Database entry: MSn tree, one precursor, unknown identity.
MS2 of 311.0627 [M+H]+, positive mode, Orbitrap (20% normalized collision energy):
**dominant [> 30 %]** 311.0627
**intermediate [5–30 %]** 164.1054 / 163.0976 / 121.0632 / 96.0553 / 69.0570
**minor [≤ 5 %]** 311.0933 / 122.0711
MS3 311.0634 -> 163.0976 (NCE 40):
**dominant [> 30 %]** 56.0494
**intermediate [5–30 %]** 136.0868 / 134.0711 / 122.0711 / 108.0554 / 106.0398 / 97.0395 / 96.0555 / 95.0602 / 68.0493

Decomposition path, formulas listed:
C12H15N4O2S2+ -(C4H4O2S2)-> C8H11N4+
Question: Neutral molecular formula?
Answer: C12H14N4O2S2
Question: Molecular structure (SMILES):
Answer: O=S(=O)(c1cccs1)N1CCN(c2ncccn2)CC1
